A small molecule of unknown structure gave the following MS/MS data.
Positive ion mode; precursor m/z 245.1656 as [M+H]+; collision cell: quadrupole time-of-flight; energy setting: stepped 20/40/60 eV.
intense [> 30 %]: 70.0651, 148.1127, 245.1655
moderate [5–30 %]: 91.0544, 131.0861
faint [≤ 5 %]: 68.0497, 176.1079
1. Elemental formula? C15H20N2O
2. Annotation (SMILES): O=C(C1CCCN1)N1CCC(c2ccccc2)C1
